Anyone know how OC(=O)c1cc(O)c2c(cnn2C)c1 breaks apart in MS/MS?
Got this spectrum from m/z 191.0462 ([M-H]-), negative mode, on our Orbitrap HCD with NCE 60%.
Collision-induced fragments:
**Weak, below 5%** 104.0374 90.0343 44.9978 145.0402
**Medium, 5-30%** 105.0215 118.0293 93.0340
**Strong, above 30% of base peak** 132.0323
